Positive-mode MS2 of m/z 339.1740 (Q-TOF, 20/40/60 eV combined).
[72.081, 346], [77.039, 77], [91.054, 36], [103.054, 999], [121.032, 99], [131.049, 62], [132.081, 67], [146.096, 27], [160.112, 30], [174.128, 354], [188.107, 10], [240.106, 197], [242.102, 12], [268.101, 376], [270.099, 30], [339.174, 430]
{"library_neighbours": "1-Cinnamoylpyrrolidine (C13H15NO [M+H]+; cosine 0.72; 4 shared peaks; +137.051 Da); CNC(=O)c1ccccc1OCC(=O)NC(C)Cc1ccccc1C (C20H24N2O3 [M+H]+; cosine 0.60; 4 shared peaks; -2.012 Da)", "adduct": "[M+H]+", "formula": "C17H26N2O3S", "neutral_losses": "C4H9N (pyrrolidine) to 268.101", "smiles": "CC(C(=O)NCCCS(C)(=O)=O)(c1ccccc1)N1CCCC1"}
